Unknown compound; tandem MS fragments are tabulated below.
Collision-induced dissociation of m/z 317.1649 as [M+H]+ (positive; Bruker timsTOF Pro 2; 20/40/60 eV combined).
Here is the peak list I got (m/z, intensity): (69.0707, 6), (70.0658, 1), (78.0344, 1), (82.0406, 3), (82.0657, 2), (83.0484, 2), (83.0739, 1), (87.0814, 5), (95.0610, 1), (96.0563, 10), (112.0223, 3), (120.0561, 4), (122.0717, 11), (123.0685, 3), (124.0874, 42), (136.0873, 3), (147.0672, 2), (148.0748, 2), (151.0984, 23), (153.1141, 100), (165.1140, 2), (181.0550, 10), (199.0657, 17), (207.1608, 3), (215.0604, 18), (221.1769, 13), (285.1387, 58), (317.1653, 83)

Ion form [M+H]+; neutral M computed as 317.1649 - 1.0073 = 316.1576.
We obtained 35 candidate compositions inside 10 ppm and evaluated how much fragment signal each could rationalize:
C11H18F2N8O +1.5 ppm, 92%
C13H24N4O3S +2.3 ppm, 99%
C11H26FN2O5P +4.1 ppm, 97%
C14H25N2O4P +7.7 ppm, 99%
Fragments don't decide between C13H24N4O3S and C14H25N2O4P here. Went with C13H24N4O3S (+2.3 ppm, RDBE 4).
Given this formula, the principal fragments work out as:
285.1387 C12H21N4O2S+, loss of methanol (CH4O)
215.0604 C7H11N4O2S+, loss of C6H14O
199.0657 C7H11N4OS+, loss of C6H14O2
181.0550 C7H9N4S+, loss of C6H16O3
153.1141 C7H13N4+, loss of C6H12O3S
151.0984 C7H11N4+, loss of C6H14O3S
124.0874 C6H10N3+, loss of C7H15NO3S
122.0717 C6H8N3+, loss of C7H17NO3S
96.0563 C4H6N3+, loss of C9H19NO3S
Substructures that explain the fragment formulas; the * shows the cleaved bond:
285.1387 *C(CS(=O)(=O)N1CCCC(c2nnc[nH]2)C1)C(C)C
215.0604 *S(=O)(=O)N1CCCC(c2nnc[nH]2)C1
153.1141 *N1CCCC(c2nnc[nH]2)C1
151.0984 *N1CCCC(c2nnc[nH]2)C1
Best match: COC(CS(=O)(=O)N1CCCC(c2nnc[nH]2)C1)C(C)C [C13H24N4O3S]
